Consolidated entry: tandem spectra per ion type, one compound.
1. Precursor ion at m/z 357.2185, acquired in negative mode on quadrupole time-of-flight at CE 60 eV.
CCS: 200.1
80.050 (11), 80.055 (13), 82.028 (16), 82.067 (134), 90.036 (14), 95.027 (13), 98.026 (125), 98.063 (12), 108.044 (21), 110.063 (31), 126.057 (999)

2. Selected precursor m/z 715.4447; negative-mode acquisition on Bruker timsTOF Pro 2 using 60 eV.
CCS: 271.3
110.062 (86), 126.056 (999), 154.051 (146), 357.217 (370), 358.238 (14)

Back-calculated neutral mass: 358.2258 from 357.2185 as [M-H]-, 358.2260 from 715.4447 as [2M-H]-.
{"formula": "C21H30N2O3", "fragments": "from the [2M-H]- precursor, 357.217 C21H29N2O3-; 154.051 C7H8NO3-; 126.056 C6H8NO2-; 110.062 C6H8NO-", "smiles": "Cc1ccc(CCC2CCN(C(=O)CN3CCCC3C(=O)O)CC2)cc1"}
